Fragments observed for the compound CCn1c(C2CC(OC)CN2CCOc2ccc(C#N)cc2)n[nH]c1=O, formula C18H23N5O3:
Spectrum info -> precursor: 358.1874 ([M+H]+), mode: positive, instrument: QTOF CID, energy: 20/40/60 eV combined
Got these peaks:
strong [> 30 %]: 213.1036 [C13H13N2O+] 245.1303 [C14H17N2O2+]. medium [5–30 %]: 94.0659 [C6H8N+] 358.1880 [C18H24N5O3+].
CCS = 191.5
